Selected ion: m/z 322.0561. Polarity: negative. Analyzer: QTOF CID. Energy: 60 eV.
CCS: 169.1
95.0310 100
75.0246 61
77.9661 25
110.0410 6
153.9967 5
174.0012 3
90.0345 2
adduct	[M-H]-
formula	C15H14FNO4S
groups	carboxylic acid; sulfonamide; benzene ring; aryl fluoride
smiles	O=C(O)C(Cc1ccccc1)NS(=O)(=O)c1ccccc1F
name	2-(2-fluorobenzenesulfonamido)-3-phenylpropanoic acid
